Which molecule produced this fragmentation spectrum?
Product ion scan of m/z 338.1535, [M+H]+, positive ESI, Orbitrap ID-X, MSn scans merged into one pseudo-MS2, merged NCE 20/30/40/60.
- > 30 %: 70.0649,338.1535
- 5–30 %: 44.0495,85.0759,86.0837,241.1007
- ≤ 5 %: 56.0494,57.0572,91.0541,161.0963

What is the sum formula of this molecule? C16H23N3O3S. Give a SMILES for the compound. Cc1ccc(S(=O)(=O)N2CCN(C(=O)C3CCCN3)CC2)cc1.
